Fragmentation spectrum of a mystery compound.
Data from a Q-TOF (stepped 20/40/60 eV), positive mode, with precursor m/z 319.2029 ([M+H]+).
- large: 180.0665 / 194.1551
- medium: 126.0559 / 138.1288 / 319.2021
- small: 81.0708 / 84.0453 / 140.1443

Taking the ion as [M+H]+, the neutral mass is 319.2029 - 1.0073 = 318.1956 Da.
Considering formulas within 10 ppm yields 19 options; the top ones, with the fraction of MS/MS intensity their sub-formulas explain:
C15H27FN2O4 +0.4 ppm, 82%
C18H26N2O3 +4.0 ppm, 100%
C15H30N2O3S -6.6 ppm, 82%
C13H27ClN6O +6.7 ppm, 85%
C12H27N6O2P +7.3 ppm, 100%
Coverage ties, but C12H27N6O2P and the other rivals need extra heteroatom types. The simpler C18H26N2O3 is right (+4.0 ppm; RDBE 7).
The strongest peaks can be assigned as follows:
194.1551 C12H20NO+, loss of C6H7NO2
180.0665 C9H10NO3+, loss of C9H17N
140.1443 C9H18N+, loss of C9H9NO3
138.1288 C9H16N+, loss of C9H11NO3
126.0559 C6H8NO2+, loss of C12H19NO
84.0453 C4H6NO+, loss of C14H21NO2
Fragments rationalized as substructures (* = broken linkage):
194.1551 *CCC(=O)N1CC(C)(C)C2CCCC21
180.0665 *C(=O)CCn1c(C)cc(O)cc1=O
140.1443 *N1CC(C)(C)C2CCCC21
138.1288 *N1CC(C)(C)C2CCCC21
Candidate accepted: c1(O)cc(C)n(CCC(=O)N2CC(C)(C)C3CCCC32)c(=O)c1, C18H26N2O3.
Isomers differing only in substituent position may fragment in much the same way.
